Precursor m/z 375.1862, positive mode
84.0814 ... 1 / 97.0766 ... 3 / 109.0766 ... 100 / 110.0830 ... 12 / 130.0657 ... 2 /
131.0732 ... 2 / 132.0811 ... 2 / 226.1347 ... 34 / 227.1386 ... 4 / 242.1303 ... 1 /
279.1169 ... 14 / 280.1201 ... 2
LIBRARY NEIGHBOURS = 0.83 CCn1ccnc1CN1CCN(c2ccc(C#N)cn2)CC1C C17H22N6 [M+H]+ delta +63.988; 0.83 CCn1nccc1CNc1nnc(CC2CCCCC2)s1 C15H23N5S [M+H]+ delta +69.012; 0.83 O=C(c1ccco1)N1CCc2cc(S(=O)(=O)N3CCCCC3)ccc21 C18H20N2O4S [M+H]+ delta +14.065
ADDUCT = [M+H]+
FORMULA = C19H26N4O2S
RDBE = 9
SMILES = Cc1cc(CN2CCc3cc(S(=O)(=O)N4CCCCC4)ccc32)n(C)n1
INSTRUMENT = Bruker timsTOF Pro 2
COLLISION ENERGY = 40 eV
CCS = 201.1
